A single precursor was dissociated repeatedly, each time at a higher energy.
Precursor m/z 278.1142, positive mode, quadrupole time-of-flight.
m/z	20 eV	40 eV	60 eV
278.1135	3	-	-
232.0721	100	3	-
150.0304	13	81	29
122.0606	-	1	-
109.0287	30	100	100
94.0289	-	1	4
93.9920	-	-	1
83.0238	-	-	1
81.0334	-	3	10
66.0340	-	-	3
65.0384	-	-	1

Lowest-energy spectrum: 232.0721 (C11H10N3O3+) on top. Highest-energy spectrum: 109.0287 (C6H5O2+) on top.
What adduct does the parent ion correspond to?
[M+H]+
Interpreted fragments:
232.0721 C11H10N3O3+, 150.0304 C6H4N3O2+, 109.0287 C6H5O2+, 81.0334 C5H5O+
Write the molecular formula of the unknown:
C13H15N3O4
Enter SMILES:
CCOC(=O)c1cn(C)nc1NC(=O)c1occc1C
